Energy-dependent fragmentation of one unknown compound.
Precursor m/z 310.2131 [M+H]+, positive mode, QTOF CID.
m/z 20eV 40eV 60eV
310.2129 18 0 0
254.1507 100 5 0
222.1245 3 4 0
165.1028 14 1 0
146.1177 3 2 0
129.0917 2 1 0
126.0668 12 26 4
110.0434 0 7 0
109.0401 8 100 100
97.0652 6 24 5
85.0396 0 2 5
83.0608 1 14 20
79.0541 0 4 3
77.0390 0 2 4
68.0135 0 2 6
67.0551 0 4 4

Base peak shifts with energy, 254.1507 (C12H20N3O3+) first, then 109.0401 (C5H5N2O+) at the top of the ramp.
1. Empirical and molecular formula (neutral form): C16H27N3O3
2. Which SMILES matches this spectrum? COCC1(NC(=O)c2cn(C(C)(C)C)nc2C)CCOCC1
